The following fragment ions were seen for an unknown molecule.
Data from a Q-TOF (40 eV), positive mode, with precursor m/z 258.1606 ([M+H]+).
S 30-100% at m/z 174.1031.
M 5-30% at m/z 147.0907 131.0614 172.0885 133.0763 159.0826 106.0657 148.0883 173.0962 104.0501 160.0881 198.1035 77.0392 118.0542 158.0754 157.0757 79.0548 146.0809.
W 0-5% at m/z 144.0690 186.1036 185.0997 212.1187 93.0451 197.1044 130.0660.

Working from [M+H]+: M = 258.1606 - 1.0073 = 257.1533 Da.
The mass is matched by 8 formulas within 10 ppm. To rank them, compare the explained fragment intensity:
C15H19N3O +2.0 ppm, 89%
C8H16FN9 +8.0 ppm, 83%
C13H24NO2P -4.4 ppm, 40%
best_formula=C15H19N3O ppm_error=+2.0 rdbe=8
Working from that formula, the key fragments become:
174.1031 C10H12N3+, loss of C5H8O
172.0885 C10H10N3+, loss of C5H10O
160.0881 C9H10N3+, loss of C6H10O
148.0883 C8H10N3+, loss of C7H10O
147.0907 C9H11N2+, loss of C6H9NO
133.0763 C8H9N2+, loss of C7H11NO
131.0614 C8H7N2+, loss of C7H13NO
106.0657 C7H8N+, loss of C8H12N2O
104.0501 C7H6N+, loss of C8H14N2O
Cleavage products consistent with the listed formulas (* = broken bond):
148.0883 *N(*)c1nc(C)cc(C)c1C#N
133.0763 *c1nc(C)cc(C)c1C#N
131.0614 *c1nc(C)cc(C)c1C#N
106.0657 *c1nc(C)cc(C)c1*
Hit: 2-(2-cyclopropylmorpholin-4-yl)-4,6-dimethylpyridine-3-carbonitrile, C15H19N3O, c1c(C)nc(N2CCOC(C3CC3)C2)c(C#N)c1C
